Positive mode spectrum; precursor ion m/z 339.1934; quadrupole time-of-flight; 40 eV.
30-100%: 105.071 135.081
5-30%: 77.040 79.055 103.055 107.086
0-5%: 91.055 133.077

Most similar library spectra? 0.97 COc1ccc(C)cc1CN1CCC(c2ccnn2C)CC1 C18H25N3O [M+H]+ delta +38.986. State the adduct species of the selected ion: [M+H]+. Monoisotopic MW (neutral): 338.1855. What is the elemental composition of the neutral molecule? C18H22N6O. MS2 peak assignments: 135.081 C9H11O+, 107.086 C8H11+, 105.071 C8H9+, 103.055 C8H7+, 79.055 C6H7+, 77.040 C6H5+. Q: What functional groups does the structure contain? methoxy, tertiary amine, benzene ring, piperazine. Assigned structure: Cc1ccc(OC)c(CN2CCN(c3ccc4nncn4n3)CC2)c1.
